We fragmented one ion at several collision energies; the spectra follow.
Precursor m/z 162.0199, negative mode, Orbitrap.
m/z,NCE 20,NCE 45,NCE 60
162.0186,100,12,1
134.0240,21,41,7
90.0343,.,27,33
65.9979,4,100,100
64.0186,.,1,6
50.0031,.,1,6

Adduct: [M-H]-
Fragments: 90.0343 C6H4N-
Formula: C8H5NO3
Class: Organoheterocyclic compounds > Indoles and derivatives
Smiles: c1cc(O)cc2c1C(=O)C(=O)N2
